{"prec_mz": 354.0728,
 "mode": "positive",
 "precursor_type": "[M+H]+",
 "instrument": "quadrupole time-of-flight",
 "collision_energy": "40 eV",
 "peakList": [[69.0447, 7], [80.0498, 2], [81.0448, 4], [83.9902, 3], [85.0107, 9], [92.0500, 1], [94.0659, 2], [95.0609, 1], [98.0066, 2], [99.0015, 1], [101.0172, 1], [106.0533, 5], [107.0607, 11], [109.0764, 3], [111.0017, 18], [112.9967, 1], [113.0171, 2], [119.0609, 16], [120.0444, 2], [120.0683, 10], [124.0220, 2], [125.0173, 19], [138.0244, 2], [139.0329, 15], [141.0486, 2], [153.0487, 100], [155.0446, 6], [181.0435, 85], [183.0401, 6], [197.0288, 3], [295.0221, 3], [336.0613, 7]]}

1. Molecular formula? C15H13F2N3O3S
2. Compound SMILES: O=C(CSc1nccn1C1CC1)Nc1ccc2c(c1)OC(F)(F)O2
